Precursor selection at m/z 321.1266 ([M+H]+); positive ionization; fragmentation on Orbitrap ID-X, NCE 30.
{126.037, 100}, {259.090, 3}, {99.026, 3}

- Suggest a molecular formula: C16H20N2O3S
- Proposed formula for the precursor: C16H21N2O3S+
- What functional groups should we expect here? alcohol, urea, benzene ring, thiophene
- Can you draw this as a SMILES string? Cc1ccccc1NC(=O)NCC(OCCO)c1cccs1
